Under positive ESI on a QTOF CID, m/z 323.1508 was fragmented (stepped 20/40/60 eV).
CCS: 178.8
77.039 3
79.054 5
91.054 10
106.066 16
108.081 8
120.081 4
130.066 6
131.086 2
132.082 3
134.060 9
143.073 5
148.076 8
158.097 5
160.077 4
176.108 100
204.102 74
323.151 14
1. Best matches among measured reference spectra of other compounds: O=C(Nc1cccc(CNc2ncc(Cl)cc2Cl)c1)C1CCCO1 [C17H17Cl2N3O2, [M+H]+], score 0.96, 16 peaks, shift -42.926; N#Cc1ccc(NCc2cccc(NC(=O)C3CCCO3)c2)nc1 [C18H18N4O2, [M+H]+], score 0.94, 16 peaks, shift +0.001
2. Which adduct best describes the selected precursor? [M+H]+
3. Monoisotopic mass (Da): 322.1430
4. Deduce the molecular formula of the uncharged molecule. C18H18N4O2
5. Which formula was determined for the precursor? C18H19N4O2+
6. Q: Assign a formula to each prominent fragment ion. 204.102 C12H14NO2+, 176.108 C11H14NO+, 134.060 C8H8NO+, 106.066 C7H8N+, 91.054 C7H7+
7. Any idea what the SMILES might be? N#Cc1cccnc1NCc1cccc(NC(=O)C2CCCO2)c1
